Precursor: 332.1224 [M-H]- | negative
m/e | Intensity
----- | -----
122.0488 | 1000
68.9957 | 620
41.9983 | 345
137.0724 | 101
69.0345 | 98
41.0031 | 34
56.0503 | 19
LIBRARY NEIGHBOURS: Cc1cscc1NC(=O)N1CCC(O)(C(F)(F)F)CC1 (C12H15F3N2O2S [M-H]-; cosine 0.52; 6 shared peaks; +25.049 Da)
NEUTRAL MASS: 333.1300
FORMULA: C14H18F3N3O3
FRAGMENTS: 137.0724 C7H9N2O-, 122.0488 C6H6N2O-, 69.0345 C4H5O-, 68.9957 CF3-, 41.9983 CNO-, 41.0031 C2HO-
RDBE: 6
GROUPS: alcohol, methoxy, urea, pyridine, piperidine, trifluoromethyl
SMILES: C1CC(O)(C(F)(F)F)CCN1C(=O)Nc1cc(C)cnc1OC
INSTRUMENT: Orbitrap ID-X
COLLISION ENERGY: NCE 60%
